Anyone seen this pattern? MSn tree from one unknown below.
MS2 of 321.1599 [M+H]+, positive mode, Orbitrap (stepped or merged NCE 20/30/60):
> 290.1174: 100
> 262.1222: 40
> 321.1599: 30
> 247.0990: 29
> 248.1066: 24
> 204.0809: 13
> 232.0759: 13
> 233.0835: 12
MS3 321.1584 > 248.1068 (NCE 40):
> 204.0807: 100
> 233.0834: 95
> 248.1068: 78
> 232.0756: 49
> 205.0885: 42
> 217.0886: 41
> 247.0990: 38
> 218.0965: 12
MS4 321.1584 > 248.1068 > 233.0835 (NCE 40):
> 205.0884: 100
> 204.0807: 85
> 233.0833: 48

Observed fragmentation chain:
C20H21N2O2+ -(C3H7NO)-> C17H14NO+ -(CH3)-> C16H11NO+
- Molecular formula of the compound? C20H20N2O2
- Any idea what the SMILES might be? COc1cccc(-c2[nH]c3ccccc3c2C2CCC(=O)N2C)c1
